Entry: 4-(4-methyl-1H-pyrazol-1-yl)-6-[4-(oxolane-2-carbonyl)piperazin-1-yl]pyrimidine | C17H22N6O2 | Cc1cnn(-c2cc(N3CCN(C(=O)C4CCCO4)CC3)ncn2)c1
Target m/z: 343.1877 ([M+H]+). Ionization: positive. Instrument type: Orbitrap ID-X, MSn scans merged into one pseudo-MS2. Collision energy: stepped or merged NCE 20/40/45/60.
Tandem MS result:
moz: 343.1877 height: 100
moz: 245.1510 height: 26
moz: 202.1087 height: 17
moz: 71.0487 height: 16
